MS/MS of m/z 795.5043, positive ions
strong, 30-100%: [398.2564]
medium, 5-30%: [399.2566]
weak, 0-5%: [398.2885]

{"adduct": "[2M+H]+", "formula": "C22H31N5O2", "smiles": "COc1ccnc(NC2CCN(C(=O)NCC(C)(C)Cc3ccccc3)CC2)n1", "name": "N-(2,2-dimethyl-3-phenylpropyl)-4-[(4-methoxypyrimidin-2-yl)amino]piperidine-1-carboxamide", "instrument": "Bruker timsTOF Pro 2", "collision_energy": "40 eV", "ccs": "285.7"}
